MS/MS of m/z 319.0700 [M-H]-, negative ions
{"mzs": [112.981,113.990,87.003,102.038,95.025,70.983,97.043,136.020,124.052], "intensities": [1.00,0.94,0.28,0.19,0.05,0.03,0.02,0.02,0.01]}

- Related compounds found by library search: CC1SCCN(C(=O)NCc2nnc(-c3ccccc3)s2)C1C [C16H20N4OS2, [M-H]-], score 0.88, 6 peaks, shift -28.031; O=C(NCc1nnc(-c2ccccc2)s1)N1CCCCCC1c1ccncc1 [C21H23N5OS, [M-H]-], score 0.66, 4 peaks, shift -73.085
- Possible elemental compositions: C15H22Cl2OS (+1.4 ppm), C14H16N4OS2 (+2.3 ppm), C13H18ClFN2O2S (+3.5 ppm), C8H19Cl2FN6S (+6.2 ppm), C16H17ClN2OS (+7.1 ppm); 81 CHNOPSFCl formulas within 10 ppm
- Elemental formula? C14H16N4OS2
- Write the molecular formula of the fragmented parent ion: C14H15N4OS2-
- Which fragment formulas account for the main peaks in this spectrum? 113.990 C3H2N2OS-, 102.038 C4H8NS-, 87.003 C2H3N2S-
- Can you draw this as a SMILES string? O=C(NCc1nnc(-c2ccccc2)s1)N1CCSCC1
- MS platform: Bruker timsTOF Pro 2
- Collision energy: 60 eV
- Collision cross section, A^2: 178.5
